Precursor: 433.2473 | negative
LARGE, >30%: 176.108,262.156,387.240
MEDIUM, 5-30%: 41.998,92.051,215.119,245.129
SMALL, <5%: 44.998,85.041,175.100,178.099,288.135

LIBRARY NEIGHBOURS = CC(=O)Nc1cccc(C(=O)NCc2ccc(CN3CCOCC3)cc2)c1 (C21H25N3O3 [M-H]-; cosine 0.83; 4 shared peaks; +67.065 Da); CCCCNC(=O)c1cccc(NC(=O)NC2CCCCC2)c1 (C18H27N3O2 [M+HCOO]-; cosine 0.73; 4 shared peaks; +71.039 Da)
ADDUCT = [M+HCOO]-
FORMULA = C21H32N4O3
SMILES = CC(C)(C)C(=O)Nc1ccc(C(=O)NCCNC(=O)NC2CCCCC2)cc1
INSTRUMENT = Orbitrap ID-X, MSn scans merged into one pseudo-MS2
COLLISION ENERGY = merged NCE 15/20/40/60
